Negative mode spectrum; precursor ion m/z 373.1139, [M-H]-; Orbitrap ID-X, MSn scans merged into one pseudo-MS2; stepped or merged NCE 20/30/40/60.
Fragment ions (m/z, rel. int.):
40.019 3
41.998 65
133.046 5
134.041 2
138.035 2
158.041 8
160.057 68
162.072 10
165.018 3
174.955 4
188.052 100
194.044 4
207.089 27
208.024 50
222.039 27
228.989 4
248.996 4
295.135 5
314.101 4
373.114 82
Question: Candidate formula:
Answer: C18H19FN4O2S
Question: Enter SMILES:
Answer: CCc1nn(C)cc1NC(=O)Cn1c(-c2ccc(F)cc2)c(C)sc1=O
